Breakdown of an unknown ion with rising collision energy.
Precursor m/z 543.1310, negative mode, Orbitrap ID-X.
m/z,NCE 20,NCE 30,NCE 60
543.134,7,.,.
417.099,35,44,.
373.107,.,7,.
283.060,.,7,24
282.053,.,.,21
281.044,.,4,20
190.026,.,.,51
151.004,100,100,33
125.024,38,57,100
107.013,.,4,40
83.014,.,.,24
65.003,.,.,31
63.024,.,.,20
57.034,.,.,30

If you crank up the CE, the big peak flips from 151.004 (C7H3O4-) to 125.024 (C6H5O3-).
Which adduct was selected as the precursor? [M-H]-
What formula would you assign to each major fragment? 417.099 C24H17O7-, 283.060 C16H11O5-, 282.053 C16H10O5-, 281.044 C16H9O5-, 190.026 C10H6O4-, 151.004 C7H3O4-, 125.024 C6H5O3-, 107.013 C6H3O2-
What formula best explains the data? C30H24O10
Connectivity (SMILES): O=C1c2c(O)cc(O)cc2OC(c2ccc(O)cc2)C1c1c(O)cc(O)c2c1OC(c1ccc(O)cc1)C(O)C2
